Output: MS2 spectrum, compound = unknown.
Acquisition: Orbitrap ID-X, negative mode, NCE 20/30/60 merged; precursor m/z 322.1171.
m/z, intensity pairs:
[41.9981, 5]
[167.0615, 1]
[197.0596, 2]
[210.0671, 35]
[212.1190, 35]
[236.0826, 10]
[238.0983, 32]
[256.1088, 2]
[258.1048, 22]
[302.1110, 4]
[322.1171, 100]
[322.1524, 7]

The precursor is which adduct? [M-H]-
Formula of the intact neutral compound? C16H16F3N3O
Structural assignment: O=C(CC(F)(F)F)Nc1cccc(-c2cn3c(n2)CCCC3)c1
